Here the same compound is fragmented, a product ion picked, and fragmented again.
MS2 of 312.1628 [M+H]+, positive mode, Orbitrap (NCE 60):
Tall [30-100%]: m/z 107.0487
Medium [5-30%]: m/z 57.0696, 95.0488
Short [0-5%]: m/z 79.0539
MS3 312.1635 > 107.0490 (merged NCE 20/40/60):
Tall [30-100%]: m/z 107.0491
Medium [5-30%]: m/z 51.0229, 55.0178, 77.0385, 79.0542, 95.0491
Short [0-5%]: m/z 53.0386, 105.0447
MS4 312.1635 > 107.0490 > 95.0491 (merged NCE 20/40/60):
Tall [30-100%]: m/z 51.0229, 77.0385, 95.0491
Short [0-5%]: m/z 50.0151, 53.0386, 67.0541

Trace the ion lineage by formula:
C16H26NO3S+ -(C9H19NO2S)-> C7H7O+ -(C)-> C6H7O+
{"formula": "C16H25NO3S", "smiles": "CCCCOc1ccc(CNC2(C)CCS(=O)(=O)C2)cc1"}
